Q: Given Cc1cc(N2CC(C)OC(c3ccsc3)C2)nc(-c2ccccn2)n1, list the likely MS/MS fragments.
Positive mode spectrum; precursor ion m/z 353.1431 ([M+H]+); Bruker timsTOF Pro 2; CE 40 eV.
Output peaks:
```
200.117   16
227.130   100
266.076   14
268.091   81
293.087   23
294.094   18
295.102   17
353.144   86
```
